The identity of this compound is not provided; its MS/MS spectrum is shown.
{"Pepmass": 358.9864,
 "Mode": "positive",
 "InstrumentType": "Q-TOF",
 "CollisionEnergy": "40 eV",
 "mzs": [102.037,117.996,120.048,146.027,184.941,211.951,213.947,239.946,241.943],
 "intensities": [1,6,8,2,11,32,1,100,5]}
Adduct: [M+H]+
Formula: C13H12BrFN2O2S
Smiles: O=C(c1cc2c(F)cc(Br)cc2[nH]1)N1CCS(=O)CC1
